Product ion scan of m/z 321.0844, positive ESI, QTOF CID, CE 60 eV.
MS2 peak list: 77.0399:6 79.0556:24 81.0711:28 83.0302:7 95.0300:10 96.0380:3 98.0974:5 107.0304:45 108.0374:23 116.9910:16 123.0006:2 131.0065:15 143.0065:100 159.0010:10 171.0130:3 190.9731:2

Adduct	[M+H]+
Formula	C13H18ClFN2O2S
Smiles	c1c(C)c(F)cc(Cl)c1S(=O)(=O)NC1CCCCC1N
